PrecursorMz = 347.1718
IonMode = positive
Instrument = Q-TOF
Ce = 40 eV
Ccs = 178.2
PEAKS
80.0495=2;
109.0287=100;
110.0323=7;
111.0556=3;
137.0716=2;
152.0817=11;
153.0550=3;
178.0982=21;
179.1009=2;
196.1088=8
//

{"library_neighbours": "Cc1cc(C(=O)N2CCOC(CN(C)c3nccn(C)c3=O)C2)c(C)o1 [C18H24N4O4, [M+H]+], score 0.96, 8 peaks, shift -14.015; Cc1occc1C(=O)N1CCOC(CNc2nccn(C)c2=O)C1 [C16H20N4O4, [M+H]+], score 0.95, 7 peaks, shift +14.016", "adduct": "[M+H]+", "neutral_mass": "346.1641", "formula": "C17H22N4O4", "fragments": "178.0982 C9H12N3O+; 152.0817 C7H10N3O+; 109.0287 C6H5O2+", "smiles": "Cc1occc1C(=O)N1CCOC(CN(C)c2nccn(C)c2=O)C1", "name": "1-methyl-3-[methyl({[4-(2-methylfuran-3-carbonyl)morpholin-2-yl]methyl})amino]-1,2-dihydropyrazin-2-one"}
